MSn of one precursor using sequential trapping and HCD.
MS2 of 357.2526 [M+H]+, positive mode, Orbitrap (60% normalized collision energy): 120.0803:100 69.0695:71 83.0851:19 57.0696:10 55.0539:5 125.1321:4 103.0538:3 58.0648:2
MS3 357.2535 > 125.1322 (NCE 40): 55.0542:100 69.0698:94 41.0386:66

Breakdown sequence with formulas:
C22H33N2O2+ -(C13H16N2O2)-> C9H17+
Q: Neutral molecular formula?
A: C22H32N2O2
Q: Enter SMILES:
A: CC(C)C1CCC(C(=O)NC(Cc2ccccc2)C(=O)NC2CC2)CC1
